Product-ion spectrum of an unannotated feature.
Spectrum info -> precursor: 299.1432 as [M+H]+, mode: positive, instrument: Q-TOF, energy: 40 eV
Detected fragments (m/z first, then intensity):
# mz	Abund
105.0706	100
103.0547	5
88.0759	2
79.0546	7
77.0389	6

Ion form [M+H]+; neutral M computed as 299.1432 - 1.0073 = 298.1359.
30 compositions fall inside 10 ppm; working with C14H22N2O3S (+2.7 ppm; RDBE 5).
Explaining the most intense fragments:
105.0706 C8H9+, loss of C6H14N2O3S
103.0547 C8H7+, loss of C6H16N2O3S
79.0546 C6H7+, loss of C8H16N2O3S
77.0389 C6H5+, loss of C8H18N2O3S; phenyl
Fragment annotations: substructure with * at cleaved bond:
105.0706 *Cc1ccccc1C
103.0547 *Cc1ccccc1C
79.0546 *c1ccccc1*
77.0389 *c1ccccc1*
Formula C14H22N2O3S - structure Cc1ccccc1CNCCS(=O)(=O)N1CCOCC1.
Exact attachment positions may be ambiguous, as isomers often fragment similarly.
